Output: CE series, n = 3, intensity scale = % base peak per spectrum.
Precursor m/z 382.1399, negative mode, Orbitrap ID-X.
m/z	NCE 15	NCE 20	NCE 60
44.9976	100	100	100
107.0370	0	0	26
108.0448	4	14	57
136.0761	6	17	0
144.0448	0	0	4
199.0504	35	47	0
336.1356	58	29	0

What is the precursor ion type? [M+HCOO]-. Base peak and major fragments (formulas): 336.1356 C19H18N3O3-; 199.0504 C11H7N2O2-; 136.0761 C8H10NO-; 108.0448 C6H6NO-; 107.0370 C6H5NO-. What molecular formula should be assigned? C19H19N3O3. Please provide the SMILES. CCOc1ccccc1NC(=O)NCc1ccc(-c2ccco2)nc1.
